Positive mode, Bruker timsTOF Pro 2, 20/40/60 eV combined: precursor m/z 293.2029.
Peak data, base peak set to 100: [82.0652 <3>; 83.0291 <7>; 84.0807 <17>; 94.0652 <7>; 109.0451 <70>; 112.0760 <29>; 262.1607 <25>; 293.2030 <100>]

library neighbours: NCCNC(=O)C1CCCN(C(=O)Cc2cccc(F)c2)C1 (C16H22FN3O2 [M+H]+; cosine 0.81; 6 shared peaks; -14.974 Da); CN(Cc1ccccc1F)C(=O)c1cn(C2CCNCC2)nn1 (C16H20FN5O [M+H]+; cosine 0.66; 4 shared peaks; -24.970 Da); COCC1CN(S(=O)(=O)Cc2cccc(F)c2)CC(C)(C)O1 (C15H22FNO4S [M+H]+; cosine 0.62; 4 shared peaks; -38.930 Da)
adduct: [M+H]+
neutral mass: 292.1951
candidate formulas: C19H29Cl (-0.5 ppm), C17H25FN2O (+1.8 ppm), C12H28N4O2S (+8.0 ppm); 11 CHNOPSFCl formulas within 10 ppm
formula: C17H25FN2O
diagnostic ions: 109.0451 = fluorobenzyl, 84.0807 = tetrahydropyridinium (piperidine type)
smiles: CNC(=O)C1CCN(C(C)CCc2cccc(F)c2)CC1
name: 1-[4-(3-fluorophenyl)butan-2-yl]-N-methylpiperidine-4-carboxamide
